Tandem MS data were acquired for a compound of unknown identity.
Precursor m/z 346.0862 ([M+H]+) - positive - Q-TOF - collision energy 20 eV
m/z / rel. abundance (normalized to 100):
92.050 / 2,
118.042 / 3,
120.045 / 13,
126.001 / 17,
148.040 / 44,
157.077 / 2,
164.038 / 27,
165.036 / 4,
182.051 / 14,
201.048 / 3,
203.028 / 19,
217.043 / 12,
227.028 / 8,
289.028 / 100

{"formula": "C16H15N3O4S", "smiles": "Cc1ccc([N+](=O)[O-])c(C(=O)Nc2sccc2C(=O)NC2CC2)c1", "name": "N-cyclopropyl-2-(5-methyl-2-nitrobenzamido)thiophene-3-carboxamide"}
